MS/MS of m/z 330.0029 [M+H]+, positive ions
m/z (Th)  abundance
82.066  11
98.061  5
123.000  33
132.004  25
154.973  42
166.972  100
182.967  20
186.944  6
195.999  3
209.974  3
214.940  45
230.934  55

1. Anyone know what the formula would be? C13H12ClNO3S2
2. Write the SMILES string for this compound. O=S(=O)(NC1C2COCC21)c1sc2ccccc2c1Cl
3. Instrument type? Bruker timsTOF Pro 2
4. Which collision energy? 20/40/60 eV combined
5. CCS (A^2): 185.3
